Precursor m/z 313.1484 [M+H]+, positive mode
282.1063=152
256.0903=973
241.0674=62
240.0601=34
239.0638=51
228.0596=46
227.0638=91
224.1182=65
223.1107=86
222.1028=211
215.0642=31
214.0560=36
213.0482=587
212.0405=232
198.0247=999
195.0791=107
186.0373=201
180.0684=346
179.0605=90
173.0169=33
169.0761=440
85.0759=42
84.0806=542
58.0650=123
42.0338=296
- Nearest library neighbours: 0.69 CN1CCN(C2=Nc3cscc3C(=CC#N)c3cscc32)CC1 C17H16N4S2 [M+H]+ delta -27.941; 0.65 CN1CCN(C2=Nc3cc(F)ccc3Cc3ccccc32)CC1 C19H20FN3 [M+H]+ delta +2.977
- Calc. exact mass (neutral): 312.1409
- Formulas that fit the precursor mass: C17H20N4S (+0.8 ppm), C9H24N6O2S2 (+2.9 ppm), C15H27Cl2FO (-3.8 ppm); 15 CHNOPSFCl formulas within 5 ppm
- Formula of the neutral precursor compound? C17H20N4S
- Deduced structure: Cc1cc2c(s1)Nc1ccccc1N=C2N1CCN(C)CC1
- What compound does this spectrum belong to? olanzapine
- Instrument: Orbitrap ID-X
- Energy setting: NCE 60%
